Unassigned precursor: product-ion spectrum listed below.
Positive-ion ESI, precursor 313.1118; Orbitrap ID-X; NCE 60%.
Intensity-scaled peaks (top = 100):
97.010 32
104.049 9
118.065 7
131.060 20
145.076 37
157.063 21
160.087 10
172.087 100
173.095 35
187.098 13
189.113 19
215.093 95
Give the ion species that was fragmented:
[M+H]+
Molecular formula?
C16H16N4OS
Putative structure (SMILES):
Cn1cc(-c2cncc(CNC(=O)Cc3ccsc3)c2)cn1
